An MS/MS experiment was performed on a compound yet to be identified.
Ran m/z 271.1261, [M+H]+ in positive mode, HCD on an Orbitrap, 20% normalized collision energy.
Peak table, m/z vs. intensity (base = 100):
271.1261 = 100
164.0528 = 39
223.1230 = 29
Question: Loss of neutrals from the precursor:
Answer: CH4S (methanethiol) to 223.1230
Question: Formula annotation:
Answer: C16H18N2S
Question: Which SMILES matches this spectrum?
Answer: CSC(=Nc1ccc(C)cc1)Nc1ccc(C)cc1
